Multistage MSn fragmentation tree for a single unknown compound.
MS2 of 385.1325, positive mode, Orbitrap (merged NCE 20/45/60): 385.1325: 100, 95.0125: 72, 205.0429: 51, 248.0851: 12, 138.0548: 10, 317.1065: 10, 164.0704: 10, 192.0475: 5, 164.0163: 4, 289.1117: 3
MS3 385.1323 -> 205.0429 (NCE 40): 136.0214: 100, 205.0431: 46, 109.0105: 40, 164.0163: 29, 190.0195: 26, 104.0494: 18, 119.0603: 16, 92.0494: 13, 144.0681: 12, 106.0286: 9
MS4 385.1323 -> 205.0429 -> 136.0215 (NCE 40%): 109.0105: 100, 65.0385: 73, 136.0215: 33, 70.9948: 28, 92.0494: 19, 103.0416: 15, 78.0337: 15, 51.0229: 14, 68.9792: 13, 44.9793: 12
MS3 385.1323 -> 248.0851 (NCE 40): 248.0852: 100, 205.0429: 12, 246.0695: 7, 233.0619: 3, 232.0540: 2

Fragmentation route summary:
C19H21N4O3S+ -(C9H12N2O2)-> C10H9N2OS+
C19H21N4O3S+ -(C7H7NO2)-> C12H14N3OS+
Q: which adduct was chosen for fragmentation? [M+H]+
Which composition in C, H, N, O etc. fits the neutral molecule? C19H20N4O3S
Which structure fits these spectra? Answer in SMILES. n1c(N2CCN(C(=O)c3ccco3)CC2)n(C)c(=O)c2c3c(sc12)CCC3
